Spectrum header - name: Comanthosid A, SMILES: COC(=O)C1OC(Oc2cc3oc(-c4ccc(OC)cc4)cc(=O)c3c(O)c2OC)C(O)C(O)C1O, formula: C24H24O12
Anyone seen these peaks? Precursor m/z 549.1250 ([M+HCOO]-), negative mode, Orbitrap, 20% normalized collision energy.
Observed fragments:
Product m/z    Height         assignment
--------------------------------------------
44.998         11             CHO2-
313.071        96             C17H13O6-
355.081        3              C19H15O7-
503.119        100            C24H23O12-
